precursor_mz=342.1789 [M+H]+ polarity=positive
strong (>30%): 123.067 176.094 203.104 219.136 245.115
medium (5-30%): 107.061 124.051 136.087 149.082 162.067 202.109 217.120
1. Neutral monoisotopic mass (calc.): 341.1713
2. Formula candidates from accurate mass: C15H19N9O (+1.1 ppm), C11H24FN5O6 (+1.6 ppm), C13H29FN3O2PS (+4.1 ppm), C12H25F2N5O2S (+5.6 ppm), C13H27NO9 (+8.9 ppm); 40 CHNOPSFCl formulas within 10 ppm
3. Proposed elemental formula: C15H19N9O
4. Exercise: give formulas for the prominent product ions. 245.115 C11H13N6O+; 219.136 C10H15N6+; 203.104 C9H11N6+; 202.109 C10H12N5+; 176.094 C8H10N5+; 162.067 C8H8N3O+; 124.051 C5H6N3O+; 123.067 C5H7N4+
5. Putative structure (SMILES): Cc1nc2cncc(N3CCN(C(=O)Nc4cnn(C)c4)CC3)n2n1
6. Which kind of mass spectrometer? Bruker timsTOF Pro 2
7. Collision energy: 40 eV
8. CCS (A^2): 176.1
